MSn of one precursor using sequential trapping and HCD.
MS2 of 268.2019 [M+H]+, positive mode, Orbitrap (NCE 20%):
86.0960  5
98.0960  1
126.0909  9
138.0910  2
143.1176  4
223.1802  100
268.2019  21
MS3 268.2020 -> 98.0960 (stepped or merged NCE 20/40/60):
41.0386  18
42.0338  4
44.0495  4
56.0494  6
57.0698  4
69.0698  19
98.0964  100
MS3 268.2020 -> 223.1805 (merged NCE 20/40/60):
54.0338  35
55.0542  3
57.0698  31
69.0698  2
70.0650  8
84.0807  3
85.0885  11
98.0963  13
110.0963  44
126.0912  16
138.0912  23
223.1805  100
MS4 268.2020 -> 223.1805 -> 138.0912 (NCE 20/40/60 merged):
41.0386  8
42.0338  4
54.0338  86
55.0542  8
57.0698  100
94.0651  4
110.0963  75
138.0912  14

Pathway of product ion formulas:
C14H26N3O2+ -(C8H14N2O2)-> C6H12N+
C14H26N3O2+ -(CH3NO)-> C13H23N2O+ -(C5H11N)-> C8H12NO+
FORMULA	C14H25N3O2
SMILES	n1c(C(C)(C)C)coc1CNC(C)(C(N)=O)C(C)C
